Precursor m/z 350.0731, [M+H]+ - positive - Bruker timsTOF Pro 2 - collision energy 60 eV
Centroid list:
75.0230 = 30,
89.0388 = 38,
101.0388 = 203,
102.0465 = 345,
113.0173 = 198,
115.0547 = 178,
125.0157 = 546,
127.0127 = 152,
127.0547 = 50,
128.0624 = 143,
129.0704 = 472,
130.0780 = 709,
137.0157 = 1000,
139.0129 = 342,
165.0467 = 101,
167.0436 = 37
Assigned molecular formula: C16H16ClN3O2S. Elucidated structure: NC(=O)Cc1csc(NC(=O)C2(c3ccc(Cl)cc3)CCC2)n1.
